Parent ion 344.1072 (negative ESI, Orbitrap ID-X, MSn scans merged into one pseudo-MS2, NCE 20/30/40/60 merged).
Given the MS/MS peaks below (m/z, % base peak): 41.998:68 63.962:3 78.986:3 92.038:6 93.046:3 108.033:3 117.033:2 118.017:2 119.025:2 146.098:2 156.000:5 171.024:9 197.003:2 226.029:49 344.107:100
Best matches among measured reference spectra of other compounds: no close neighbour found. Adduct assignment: [M-H]-. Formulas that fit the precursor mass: C17H19N3O3S (-0.7 ppm), C18H12FN7 (+1.9 ppm), C12H22F2NO6P (-2.3 ppm), C10H13F6N7 (+2.4 ppm), C14H20FN3O4S (-4.0 ppm); 36 CHNOPSFCl formulas within 5 ppm. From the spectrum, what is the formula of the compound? C17H19N3O3S. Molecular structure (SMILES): CC1(c2ccccc2)CN(C(=O)Nc2ccc(S(C)(=O)=O)cn2)C1.
